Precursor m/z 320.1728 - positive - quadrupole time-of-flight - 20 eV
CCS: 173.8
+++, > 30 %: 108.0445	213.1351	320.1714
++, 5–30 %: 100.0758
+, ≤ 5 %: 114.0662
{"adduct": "[M+H]+", "formula": "C15H21N5O3", "smiles": "CCn1c(C2CC(OC)CN2C(=O)c2cc[nH]c2C)n[nH]c1=O"}
